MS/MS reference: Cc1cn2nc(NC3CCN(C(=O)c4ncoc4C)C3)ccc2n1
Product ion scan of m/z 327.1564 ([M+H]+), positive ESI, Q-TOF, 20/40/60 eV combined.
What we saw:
**abundant, >30%** 110.024; 327.158
**less abundant, 5-30%** 149.083; 201.114
**low abundance, <5%** 132.058; 133.074; 134.071; 173.083; 179.082
Ion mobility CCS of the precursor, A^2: 181.9
